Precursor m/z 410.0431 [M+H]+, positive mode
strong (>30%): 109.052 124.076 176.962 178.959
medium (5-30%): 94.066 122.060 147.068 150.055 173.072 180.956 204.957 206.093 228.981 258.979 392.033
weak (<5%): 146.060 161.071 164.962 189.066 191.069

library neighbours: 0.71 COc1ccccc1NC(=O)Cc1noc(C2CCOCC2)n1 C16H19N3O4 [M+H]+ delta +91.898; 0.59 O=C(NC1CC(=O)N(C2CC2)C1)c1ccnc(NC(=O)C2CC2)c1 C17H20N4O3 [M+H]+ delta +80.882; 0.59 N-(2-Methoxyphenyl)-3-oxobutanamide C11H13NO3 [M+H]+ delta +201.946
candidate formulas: C10H18F6NO3PS2 (-2.9 ppm), C16H13Cl2N5O4 (+3.3 ppm), C21H13FNO3PS (+5.0 ppm), C10H14Cl2N9O3P (+5.9 ppm), C9H17F5NO7PS (-6.2 ppm); 239 CHNOPSFCl formulas within 10 ppm
formula: C16H13Cl2N5O4
precursor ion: C16H14Cl2N5O4+
rdbe: 12
name: 2-{5-[(4,5-dichloro-6-oxo-1,6-dihydropyridazin-1-yl)methyl]-1,2,4-oxadiazol-3-yl}-N-(2-methoxyphenyl)acetamide
smiles: COc1ccccc1NC(=O)Cc1noc(Cn2ncc(Cl)c(Cl)c2=O)n1
instrument: Bruker timsTOF Pro 2
collision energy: 40 eV
ccs: 184.6
